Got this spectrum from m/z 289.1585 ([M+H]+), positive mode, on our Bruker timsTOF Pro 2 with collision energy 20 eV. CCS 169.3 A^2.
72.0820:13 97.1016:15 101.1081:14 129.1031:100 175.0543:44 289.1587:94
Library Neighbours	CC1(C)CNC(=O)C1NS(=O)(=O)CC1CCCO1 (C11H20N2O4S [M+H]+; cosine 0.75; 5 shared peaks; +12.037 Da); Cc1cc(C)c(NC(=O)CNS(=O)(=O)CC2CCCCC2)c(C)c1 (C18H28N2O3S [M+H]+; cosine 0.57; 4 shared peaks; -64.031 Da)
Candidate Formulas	C21H20O (-0.7 ppm), C13H24N2O3S (+1.6 ppm), C13H22ClFN4 (-1.7 ppm), C14H25O4P (+7.6 ppm); 18 CHNOPSFCl formulas within 10 ppm
Formula	C13H24N2O3S
Diagnostic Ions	72.0820 = valine immonium
Smiles	CC1(C)CNC(=O)C1NS(=O)(=O)CC1CCCCC1
Name	1-cyclohexyl-N-(4,4-dimethyl-2-oxopyrrolidin-3-yl)methanesulfonamide
